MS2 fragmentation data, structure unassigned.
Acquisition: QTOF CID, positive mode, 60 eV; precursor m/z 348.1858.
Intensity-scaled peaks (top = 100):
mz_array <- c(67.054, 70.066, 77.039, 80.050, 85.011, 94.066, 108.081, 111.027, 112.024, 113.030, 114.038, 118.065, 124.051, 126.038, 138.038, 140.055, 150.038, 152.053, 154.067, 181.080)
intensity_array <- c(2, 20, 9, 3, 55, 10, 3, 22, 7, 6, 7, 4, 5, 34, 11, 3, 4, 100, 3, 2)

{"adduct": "[M+H]+", "formula": "C17H25N5OS", "smiles": "Cc1nc2c(s1)C(N(C)C(=O)Nc1cn(C)nc1C(C)C)CCC2"}
